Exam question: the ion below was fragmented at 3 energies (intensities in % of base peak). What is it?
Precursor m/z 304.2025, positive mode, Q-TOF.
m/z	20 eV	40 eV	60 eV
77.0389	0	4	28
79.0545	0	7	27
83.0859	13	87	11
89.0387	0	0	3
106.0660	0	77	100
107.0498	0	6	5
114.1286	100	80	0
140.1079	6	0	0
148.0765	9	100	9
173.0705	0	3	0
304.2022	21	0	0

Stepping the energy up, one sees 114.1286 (C7H16N+) lose its lead to 106.0660 (C7H8N+).
Adduct	[M+H]+
Fragments	148.0765 C9H10NO+, 114.1286 C7H16N+, 106.0660 C7H8N+, 83.0859 C6H11+, 79.0545 C6H7+, 77.0389 C6H5+
Formula	C17H25N3O2
Smiles	CC(=O)Nc1cccc(CNC(=O)N(C)CC2CCCC2)c1
